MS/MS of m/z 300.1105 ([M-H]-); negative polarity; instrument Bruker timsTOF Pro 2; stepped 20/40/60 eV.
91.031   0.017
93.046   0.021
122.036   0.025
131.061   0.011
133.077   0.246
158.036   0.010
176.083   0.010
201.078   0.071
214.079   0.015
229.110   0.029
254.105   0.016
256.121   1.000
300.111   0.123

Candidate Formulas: C14H15N5O3 (+1.0 ppm), C9H18F3N5OS (-2.1 ppm), C9H21FN3O5P (-8.3 ppm), C10H21ClFN3O4 (-8.9 ppm), C9H21F2N5S2 (-9.5 ppm); 32 CHNOPSFCl formulas within 10 ppm
Formula: C14H15N5O3
Groups: carboxylic acid, amide, pyridine, pyrazole
Smiles: O=C(O)Cn1cc(NC(=O)c2ccc(NC3CC3)nc2)cn1
